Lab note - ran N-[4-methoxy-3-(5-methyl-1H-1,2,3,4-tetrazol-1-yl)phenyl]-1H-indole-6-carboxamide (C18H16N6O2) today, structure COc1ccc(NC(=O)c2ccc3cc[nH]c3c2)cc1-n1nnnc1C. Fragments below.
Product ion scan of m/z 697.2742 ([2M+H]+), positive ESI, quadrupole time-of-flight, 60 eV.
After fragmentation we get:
- 116.0505 (13) = C8H6N+
- 137.0604 (4)
- 144.0450 (100) = C9H6NO+
- 176.0817 (2)
- 178.0994 (6)
- 204.0755 (2)
- 204.0800 (3)
- 249.0907 (2)
- 303.1253 (4)
